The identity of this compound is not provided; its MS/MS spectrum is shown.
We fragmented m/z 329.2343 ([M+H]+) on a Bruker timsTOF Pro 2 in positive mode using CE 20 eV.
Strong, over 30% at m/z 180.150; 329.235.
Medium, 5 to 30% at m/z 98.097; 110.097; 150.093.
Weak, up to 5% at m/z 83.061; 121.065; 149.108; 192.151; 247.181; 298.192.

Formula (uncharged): C19H28N4O. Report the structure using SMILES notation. COc1cccc(CNCC2CCCN(C)C2c2cncn2C)c1.
